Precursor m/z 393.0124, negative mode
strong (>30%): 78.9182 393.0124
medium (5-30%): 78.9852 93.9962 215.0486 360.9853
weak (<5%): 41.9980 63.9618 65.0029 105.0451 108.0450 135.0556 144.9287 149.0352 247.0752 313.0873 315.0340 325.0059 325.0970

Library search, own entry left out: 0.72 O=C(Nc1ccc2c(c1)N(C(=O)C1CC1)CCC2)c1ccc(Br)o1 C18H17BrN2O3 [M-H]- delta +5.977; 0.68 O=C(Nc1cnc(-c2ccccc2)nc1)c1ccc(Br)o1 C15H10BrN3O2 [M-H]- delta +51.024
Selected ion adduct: [M-H]-
What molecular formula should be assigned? C13H19BrN2O5S
Label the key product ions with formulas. 360.9853 C12H14BrN2O4S-, 215.0486 C8H11N2O3S-, 93.9962 CH4NO2S-, 78.9852 CH3O2S-, 78.9182 Br-
Substructure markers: 78.9182 = bromide; 41.9980 = cyanate
SMILES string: COC1(CNC(=O)c2ccc(Br)o2)CCN(S(C)(=O)=O)CC1
Which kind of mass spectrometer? Orbitrap ID-X
CE: merged NCE 20/30/60
